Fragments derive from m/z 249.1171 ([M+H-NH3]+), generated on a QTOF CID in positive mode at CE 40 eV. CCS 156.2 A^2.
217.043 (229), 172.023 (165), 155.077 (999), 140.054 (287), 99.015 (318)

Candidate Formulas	C13H25Cl2N (-0.1 ppm), C12H19N5S (+1.0 ppm), C11H24ClN3S (-5.9 ppm), C12H16FN5O (+9.4 ppm); 11 CHNOPSFCl formulas within 10 ppm
Formula	C12H19N5S
Rdbe	6
Smiles	CC(N)c1cn(Cc2csc(C(C)(C)C)n2)nn1
